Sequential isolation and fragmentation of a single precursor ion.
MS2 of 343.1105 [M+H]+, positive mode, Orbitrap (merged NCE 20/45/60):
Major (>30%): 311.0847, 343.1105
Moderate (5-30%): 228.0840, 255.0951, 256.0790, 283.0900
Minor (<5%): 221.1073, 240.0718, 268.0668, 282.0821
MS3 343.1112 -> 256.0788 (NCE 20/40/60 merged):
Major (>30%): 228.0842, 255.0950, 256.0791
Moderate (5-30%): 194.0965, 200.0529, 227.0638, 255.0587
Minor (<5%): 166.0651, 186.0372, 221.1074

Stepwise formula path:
C18H19N2O3S+ -(C3H5NO2)-> C15H14NOS+
1. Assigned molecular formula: C18H18N2O3S
2. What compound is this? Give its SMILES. COC(=O)c1sc2nc3c(c(-c4ccc(C)o4)c2c1N)CCCC3
